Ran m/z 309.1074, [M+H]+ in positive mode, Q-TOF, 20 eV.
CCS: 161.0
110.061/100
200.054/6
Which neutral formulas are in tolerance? C9H16F4N2O5 (+1.9 ppm), C15H17FN2O2S (+2.1 ppm), C11H17FN2O7 (-6.0 ppm); 52 CHNOPSFCl formulas within 10 ppm. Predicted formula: C15H17FN2O2S. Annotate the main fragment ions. 200.054 C9H11FNOS+. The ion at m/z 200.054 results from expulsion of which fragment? C6H7NO. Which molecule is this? 2-{[(3,5-dimethyl-1,2-oxazol-4-yl)methyl]sulfanyl}-N-[(4-fluorophenyl)methyl]acetamide. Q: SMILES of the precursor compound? Cc1noc(C)c1CSCC(=O)NCc1ccc(F)cc1.
